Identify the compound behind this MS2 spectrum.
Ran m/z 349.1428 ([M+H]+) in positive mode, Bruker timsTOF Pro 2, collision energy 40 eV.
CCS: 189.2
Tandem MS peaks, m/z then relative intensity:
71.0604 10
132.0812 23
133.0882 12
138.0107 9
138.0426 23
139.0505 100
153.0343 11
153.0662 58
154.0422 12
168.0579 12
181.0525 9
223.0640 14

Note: [M+H]+ assumed; M = 349.1428 - 1.0073 = 348.1355 Da.
82 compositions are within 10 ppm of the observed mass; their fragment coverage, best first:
C17H21ClN4O2 +0.6 ppm, 100%
C12H18F2N6O4 -0.7 ppm, 100%
C16H21N4O3P +1.1 ppm, 100%
C12H22Cl2N8 +3.1 ppm, 100%
Product-ion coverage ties C17H21ClN4O2 with C12H22Cl2N8; formula assigned as C17H21ClN4O2 (+0.6 ppm, RDBE 9).
Major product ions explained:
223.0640 C11H12ClN2O+, loss of C6H10N2O
168.0579 C9H11ClN+, loss of C8H11N3O2
153.0662 C7H9N2O2+, loss of C10H13ClN2
139.0505 C6H7N2O2+, loss of C11H15ClN2
132.0812 C9H10N+, loss of C8H12ClN3O2
Pretty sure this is 1-(4-chlorophenyl)-4-(5-methoxy-1,3-dimethyl-1H-pyrazole-4-carbonyl)piperazine, C17H21ClN4O2, SMILES COc1c(C(=O)N2CCN(c3ccc(Cl)cc3)CC2)c(C)nn1C.
